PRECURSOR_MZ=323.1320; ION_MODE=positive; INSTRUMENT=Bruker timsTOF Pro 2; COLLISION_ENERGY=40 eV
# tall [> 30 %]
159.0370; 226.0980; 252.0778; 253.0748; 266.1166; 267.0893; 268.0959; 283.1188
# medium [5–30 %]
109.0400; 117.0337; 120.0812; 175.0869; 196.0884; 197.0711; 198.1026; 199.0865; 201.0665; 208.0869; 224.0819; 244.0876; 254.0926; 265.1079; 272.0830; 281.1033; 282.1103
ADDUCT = [M+H]+
NEUTRAL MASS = 322.1241
FORMULA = C15H16F2N4O2
FRAGMENTS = 268.0959 C14H12N4O2+; 266.1166 C15H14N4O+; 252.0778 C14H10N3O2+; 226.0980 C13H12N3O+; 159.0370 C6H5F2N2O+
GROUPS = amide; benzene ring; pyrazole
SMILES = C(=O)(NC)c1ccc(C)c(NC(=O)c2cn(C)nc2C(F)F)c1
